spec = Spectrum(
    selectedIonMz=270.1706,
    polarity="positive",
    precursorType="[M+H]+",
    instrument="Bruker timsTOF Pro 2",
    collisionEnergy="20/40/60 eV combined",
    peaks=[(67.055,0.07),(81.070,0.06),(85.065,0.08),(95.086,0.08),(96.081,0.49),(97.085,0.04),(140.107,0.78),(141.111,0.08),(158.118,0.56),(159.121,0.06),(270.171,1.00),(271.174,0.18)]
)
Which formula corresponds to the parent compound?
C14H23NO4
Structure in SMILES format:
O=C(O)CCC1CCCN(C(=O)C2CCCOC2)C1
